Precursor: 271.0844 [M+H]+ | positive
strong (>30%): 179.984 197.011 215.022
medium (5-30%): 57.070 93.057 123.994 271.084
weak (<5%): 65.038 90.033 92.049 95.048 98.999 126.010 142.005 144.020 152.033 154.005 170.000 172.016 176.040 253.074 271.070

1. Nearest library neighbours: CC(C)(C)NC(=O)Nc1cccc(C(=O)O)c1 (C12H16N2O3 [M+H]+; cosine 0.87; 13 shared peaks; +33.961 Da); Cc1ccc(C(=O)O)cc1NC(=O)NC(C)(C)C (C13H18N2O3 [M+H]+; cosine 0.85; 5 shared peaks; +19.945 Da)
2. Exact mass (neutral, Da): 270.0771
3. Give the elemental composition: C12H15ClN2O3
4. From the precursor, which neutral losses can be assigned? C4H8 (butene) to 215.022
5. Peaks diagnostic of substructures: 57.070 = butyl cation
6. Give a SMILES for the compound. CC(C)(C)NC(=O)Nc1ccc(Cl)c(C(=O)O)c1
7. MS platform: Orbitrap ID-X
8. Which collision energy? merged NCE 20/30/60
